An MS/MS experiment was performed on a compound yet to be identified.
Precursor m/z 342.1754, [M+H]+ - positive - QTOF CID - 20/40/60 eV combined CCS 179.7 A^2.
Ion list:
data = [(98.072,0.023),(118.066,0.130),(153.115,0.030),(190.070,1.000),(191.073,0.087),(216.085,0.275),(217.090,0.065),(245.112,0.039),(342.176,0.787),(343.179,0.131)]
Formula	C18H23N5S
Smiles	CCn1nncc1CNC(C)c1sc(-c2ccc(C)cc2)nc1C
